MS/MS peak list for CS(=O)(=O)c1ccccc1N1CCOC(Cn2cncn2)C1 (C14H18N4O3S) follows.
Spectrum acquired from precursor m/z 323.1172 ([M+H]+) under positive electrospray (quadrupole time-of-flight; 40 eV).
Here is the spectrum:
mz = 92.050 ab = 39
mz = 104.050 ab = 27
mz = 108.045 ab = 23
mz = 118.066 ab = 24
mz = 119.073 ab = 43
mz = 126.067 ab = 17
mz = 130.066 ab = 58
mz = 132.081 ab = 21
mz = 144.082 ab = 27
mz = 184.043 ab = 18
mz = 198.059 ab = 100
mz = 226.054 ab = 16
Ion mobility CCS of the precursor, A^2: 168.2
